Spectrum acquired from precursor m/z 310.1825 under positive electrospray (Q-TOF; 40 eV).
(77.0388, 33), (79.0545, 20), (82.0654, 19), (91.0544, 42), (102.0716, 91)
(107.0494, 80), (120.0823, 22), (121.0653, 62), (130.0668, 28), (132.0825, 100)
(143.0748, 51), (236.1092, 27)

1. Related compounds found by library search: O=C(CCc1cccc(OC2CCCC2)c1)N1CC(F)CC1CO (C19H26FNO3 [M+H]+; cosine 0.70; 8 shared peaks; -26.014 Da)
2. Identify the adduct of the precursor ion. [M+H]+
3. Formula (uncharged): C17H24FNO3
4. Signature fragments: 77.0388 = phenyl
5. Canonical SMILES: CC(C)(C)c1ccccc1OCC(=O)N1CC(F)CC1CO
6. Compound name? 2-(2-tert-butylphenoxy)-1-[(2S,4S)-4-fluoro-2-(hydroxymethyl)pyrrolidin-1-yl]ethan-1-one
